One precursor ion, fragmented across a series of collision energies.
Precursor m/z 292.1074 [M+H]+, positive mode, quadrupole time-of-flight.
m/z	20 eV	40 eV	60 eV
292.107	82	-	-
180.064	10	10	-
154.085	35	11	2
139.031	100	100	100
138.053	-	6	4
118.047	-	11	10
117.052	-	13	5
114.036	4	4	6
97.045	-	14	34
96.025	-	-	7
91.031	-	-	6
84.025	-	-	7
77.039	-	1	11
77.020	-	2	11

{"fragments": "180.064 C7H9F3NO+; 154.085 C6H11F3N+; 139.031 C6H4FN2O+; 118.047 C5H6F2N+; 117.052 C6H7F2+; 97.045 C6H6F+; 77.020 C3H3F2+", "formula": "C12H13F4N3O", "smiles": "O=C(Nc1ccncc1F)N1CCC(C(F)(F)F)CC1"}
